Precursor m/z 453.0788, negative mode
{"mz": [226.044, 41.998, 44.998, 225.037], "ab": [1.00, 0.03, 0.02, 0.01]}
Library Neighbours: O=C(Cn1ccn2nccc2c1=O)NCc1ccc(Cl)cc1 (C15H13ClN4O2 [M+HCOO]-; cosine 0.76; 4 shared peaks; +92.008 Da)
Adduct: [M+HCOO]-
Neutral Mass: 408.0812
Formula: C21H17ClN4OS
Fragments: 226.044 C12H8N3S-
Diagnostic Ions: 41.998 = cyanate
Smiles: c1cc2c(N)c(C(=O)NCCc3ccc(Cl)cc3)sc2nc1-c1ccncc1
Instrument: Orbitrap ID-X
Collision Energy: 60% (normalized)
